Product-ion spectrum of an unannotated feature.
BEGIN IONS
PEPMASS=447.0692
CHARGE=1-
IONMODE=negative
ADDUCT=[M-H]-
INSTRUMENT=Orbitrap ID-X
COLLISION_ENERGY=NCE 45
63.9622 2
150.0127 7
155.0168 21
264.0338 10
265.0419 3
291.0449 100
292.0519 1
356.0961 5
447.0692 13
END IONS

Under [M-H]-, neutral M equals 447.0692 + 1.0073 = 448.0765 Da.
5 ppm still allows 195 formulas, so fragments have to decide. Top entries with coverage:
C18H14F2N6O4S -0.1 ppm, 100%
C14H19F3N2O9S +0.3 ppm, 98%
C10H16ClF3N10O3S -0.8 ppm, 98%
C23H17ClN4O2S +0.9 ppm, 100%
C21H16N6O2S2 -2.5 ppm, 100%
Candidate C21H16N6O2S2 preferred (-2.5 ppm, RDBE 17); candidates such as C18H14F2N6O4S achieve the same coverage only with more heteroatom kinds.
The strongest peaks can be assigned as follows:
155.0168 C7H7O2S-, loss of C14H8N6S
150.0127 C6H4N3S-, loss of C15H11N3O2S
Rough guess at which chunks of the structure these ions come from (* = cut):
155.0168 *S(=O)(=O)c1ccc(C)cc1
150.0127 *Nc1ccc2nsnc2c1
Spectrum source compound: Cc1ccc(S(=O)(=O)Nc2nc3ccccc3nc2Nc2ccc3nsnc3c2)cc1, C21H16N6O2S2.
Into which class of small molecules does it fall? Benzene and substituted derivatives / Toluenes
